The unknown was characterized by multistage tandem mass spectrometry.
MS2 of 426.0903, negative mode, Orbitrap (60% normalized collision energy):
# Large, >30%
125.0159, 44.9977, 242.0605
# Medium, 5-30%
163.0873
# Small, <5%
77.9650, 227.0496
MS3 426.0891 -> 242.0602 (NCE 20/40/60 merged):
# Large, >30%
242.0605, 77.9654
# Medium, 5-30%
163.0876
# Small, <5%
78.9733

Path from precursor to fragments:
C18H21ClN3O5S- -(C9H9ClO2)-> C9H12N3O3S-
adduct	[M+HCOO]-
formula	C17H20ClN3O3S
name	N-[2-(4-CHLOROPHENYL)ETHYL]-2-METHYL-1-OXO-1H,2H,3H,4H,5H-PYRROLO[1,2-A][1,4]DIAZEPINE-8-SULFONAMIDE
smiles	CN1CCCn2cc(S(=O)(=O)NCCc3ccc(Cl)cc3)cc2C1=O
